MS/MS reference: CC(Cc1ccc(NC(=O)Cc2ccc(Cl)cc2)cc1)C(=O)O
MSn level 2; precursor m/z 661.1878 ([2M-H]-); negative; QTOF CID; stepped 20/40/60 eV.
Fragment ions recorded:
125.016;3 (C7H6Cl-)
150.996;9 (C8H4ClO-)
178.087;13 (C10H12NO2-)
204.067;12 (C11H10NO3-)
330.090;100 (C18H17ClNO3-)
